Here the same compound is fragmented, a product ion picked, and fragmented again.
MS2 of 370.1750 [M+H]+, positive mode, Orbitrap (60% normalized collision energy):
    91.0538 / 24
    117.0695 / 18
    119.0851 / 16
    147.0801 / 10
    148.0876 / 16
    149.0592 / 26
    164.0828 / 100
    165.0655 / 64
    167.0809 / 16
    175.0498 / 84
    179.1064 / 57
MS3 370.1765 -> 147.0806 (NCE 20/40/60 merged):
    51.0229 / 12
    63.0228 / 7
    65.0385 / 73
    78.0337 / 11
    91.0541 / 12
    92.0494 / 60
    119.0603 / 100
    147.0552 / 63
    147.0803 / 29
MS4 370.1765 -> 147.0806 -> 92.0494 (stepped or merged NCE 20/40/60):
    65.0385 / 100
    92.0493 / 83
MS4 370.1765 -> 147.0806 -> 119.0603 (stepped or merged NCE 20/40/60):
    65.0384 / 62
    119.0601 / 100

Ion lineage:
C20H24N3O4+ -(C10H13N3O3)-> C10H11O+
Predicted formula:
C20H23N3O4
Compound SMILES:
COc1cc(C)c(C(C)NC(=O)c2ccc3[nH]c(=O)n(C)c3c2)cc1OC
